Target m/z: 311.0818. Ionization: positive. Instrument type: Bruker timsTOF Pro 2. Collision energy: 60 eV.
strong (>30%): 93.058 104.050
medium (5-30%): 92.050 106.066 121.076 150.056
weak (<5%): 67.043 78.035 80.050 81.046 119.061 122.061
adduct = [M+H]+
formula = C12H14N4O4S
name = 2-(1-methyl-1H-pyrazole-5-sulfonamido)-3-(pyridin-4-yl)propanoic acid
smiles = Cn1nccc1S(=O)(=O)NC(Cc1ccncc1)C(=O)O
